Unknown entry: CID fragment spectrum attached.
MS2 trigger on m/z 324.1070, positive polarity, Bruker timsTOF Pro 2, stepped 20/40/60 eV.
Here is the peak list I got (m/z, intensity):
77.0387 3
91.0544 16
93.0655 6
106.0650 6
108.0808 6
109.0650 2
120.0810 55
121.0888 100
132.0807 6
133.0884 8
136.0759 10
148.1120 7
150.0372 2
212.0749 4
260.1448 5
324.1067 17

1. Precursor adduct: [M+H]+
2. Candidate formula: C16H18FNO3S
3. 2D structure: Cc1ccc(N(C)S(=O)(=O)CCOc2ccc(F)cc2)cc1
4. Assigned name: 2-(4-fluorophenoxy)-N-methyl-N-(4-methylphenyl)ethane-1-sulfonamide
